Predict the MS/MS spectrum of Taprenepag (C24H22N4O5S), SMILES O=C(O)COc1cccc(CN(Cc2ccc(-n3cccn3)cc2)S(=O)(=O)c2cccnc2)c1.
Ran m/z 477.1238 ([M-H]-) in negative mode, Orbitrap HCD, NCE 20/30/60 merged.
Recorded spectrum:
m=63.9620;h=41, m=64.9697;h=334, m=107.0498;h=40, m=141.9964;h=491, m=143.0609;h=73, m=313.0752;h=999, m=419.1167;h=1000, m=477.1226;h=807
